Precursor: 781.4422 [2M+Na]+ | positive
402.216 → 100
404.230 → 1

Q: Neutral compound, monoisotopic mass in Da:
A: 379.2260
Q: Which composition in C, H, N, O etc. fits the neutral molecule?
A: C23H29N3O2
Q: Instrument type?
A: Bruker timsTOF Pro 2
Q: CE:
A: stepped 20/40/60 eV
Q: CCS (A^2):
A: 277.5
